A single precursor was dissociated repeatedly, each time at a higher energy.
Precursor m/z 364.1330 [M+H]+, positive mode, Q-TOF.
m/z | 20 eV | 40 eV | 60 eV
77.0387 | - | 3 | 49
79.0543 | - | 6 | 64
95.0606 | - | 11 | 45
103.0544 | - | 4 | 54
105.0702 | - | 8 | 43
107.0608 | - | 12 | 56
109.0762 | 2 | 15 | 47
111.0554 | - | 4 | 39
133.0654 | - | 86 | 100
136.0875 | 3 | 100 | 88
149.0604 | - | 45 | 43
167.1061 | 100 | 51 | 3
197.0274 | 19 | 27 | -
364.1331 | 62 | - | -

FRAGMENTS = 197.0274 C9H9O3S+; 136.0875 C7H10N3+; 133.0654 C9H9O+; 111.0554 C5H7N2O+; 109.0762 C6H9N2+; 107.0608 C6H7N2+; 105.0702 C8H9+; 103.0544 C8H7+
FORMULA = C17H21N3O4S
SMILES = CC1Cc2cc(S(=O)(=O)N3CCOC(c4cnn(C)c4)C3)ccc2O1
NAME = 2-(1-methyl-1H-pyrazol-4-yl)-4-[(2-methyl-2,3-dihydro-1-benzofuran-5-yl)sulfonyl]morpholine
